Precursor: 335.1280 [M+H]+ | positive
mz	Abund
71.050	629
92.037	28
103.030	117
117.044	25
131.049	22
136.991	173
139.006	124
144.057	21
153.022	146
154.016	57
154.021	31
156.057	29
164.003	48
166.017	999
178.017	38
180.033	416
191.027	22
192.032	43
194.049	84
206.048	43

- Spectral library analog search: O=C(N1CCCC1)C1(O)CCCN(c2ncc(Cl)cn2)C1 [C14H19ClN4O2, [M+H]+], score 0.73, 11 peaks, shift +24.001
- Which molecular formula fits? C16H19ClN4O2
- MS2 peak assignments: 180.033 C8H7ClN3+, 166.017 C7H5ClN3+, 71.050 C4H7O+
- Single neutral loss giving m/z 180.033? C8H13NO2
- Annotation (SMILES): N#Cc1cnc(N2CCCN(C(=O)C3CCCO3)CC2)c(Cl)c1
- Instrument: Bruker timsTOF Pro 2
- Which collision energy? 60 eV
